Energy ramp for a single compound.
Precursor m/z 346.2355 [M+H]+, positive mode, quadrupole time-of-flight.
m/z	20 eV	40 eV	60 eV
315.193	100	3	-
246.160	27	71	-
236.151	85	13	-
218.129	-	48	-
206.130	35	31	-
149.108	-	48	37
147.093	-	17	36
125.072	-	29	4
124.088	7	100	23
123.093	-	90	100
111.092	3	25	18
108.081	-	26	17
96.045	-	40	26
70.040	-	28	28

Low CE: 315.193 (C16H23N6O+) most intense. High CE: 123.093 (C7H11N2+) most intense.
Q: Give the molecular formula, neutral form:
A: C17H27N7O
Q: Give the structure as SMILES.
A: Cc1nn(C)c(C)c1C1C(NC(C)CCn2cncn2)CC(=O)N1C
